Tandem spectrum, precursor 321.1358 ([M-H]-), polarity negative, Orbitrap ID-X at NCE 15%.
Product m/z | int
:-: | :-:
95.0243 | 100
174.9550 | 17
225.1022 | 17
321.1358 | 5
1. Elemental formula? C18H18N4O2
2. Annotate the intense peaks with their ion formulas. 225.1022 C14H13N2O-
3. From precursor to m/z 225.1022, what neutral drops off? C4H4N2O
4. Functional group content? amide, benzene ring, indole, piperidine
5. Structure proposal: c1ccc2[nH]c(C(=O)N3CCCC(Oc4cnccn4)C3)cc2c1
